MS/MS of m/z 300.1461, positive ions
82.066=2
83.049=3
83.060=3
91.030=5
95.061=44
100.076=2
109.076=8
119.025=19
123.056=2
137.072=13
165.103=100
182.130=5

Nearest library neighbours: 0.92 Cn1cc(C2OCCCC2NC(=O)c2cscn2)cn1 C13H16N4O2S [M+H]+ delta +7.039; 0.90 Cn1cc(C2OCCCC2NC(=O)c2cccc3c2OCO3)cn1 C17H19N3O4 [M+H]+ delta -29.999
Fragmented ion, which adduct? [M+H]+
Chemical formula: C15H17N5O2
Moieties: amide, nitrile, pyrazole
Compound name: 5-cyano-N-[(2R,3S)-2-(1-methyl-1H-pyrazol-4-yl)oxan-3-yl]-1H-pyrrole-3-carboxamide
Candidate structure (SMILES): N#Cc1cc(C(=O)NC2CCCOC2c2cnn(C)c2)c[nH]1
Instrument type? Bruker timsTOF Pro 2
Energy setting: stepped 20/40/60 eV
Collision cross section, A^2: 177.7
